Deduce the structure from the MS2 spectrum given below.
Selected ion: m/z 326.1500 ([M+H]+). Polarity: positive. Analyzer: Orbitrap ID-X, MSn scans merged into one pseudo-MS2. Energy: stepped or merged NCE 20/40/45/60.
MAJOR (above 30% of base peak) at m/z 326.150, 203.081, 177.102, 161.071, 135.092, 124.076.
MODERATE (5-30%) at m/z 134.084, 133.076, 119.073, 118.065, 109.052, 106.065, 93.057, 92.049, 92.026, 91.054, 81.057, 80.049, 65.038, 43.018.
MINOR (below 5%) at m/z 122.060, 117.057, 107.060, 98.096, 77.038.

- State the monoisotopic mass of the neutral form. 325.1426
- Proposed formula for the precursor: C18H20N3O3+
- Deduce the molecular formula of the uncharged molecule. C18H19N3O3
- Note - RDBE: 11
- Can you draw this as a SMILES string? COc1ccc(NC(=O)Nc2ccc3c(c2)CCN3C(C)=O)cc1
